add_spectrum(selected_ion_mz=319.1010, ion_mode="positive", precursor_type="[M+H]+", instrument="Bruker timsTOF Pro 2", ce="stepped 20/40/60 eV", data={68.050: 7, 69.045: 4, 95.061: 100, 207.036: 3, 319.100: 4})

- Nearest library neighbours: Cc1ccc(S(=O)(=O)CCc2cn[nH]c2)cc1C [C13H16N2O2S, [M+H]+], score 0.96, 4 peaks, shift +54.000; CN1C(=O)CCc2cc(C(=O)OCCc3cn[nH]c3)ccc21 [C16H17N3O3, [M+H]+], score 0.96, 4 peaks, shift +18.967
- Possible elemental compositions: C9H20ClFN4O3S (+2.7 ppm), C15H12F2N4O2 (+2.8 ppm), C14H20ClFN2OS (-10.0 ppm); 67 CHNOPSFCl formulas within 10 ppm
- Provide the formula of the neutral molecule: C15H12F2N4O2
- Which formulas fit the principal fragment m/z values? 95.061 C5H7N2+, 69.045 C3H5N2+
- Enter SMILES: O=C(OCCc1cn[nH]c1)c1c[nH]nc1-c1c(F)cccc1F
